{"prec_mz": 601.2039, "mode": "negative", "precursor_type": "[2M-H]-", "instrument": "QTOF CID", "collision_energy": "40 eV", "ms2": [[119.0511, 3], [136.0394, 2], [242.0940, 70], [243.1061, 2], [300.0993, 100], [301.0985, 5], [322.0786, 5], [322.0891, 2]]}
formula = C15H15N3O4
fragments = 300.0993 C15H14N3O4-, 242.0940 C13H12N3O2-, 119.0511 C8H7O-
rdbe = 10
groups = carboxylic acid; amide; benzene ring; pyrazole
smiles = C(=O)(O)COc1cccc(C(=O)N2CCc3[nH]ncc3C2)c1
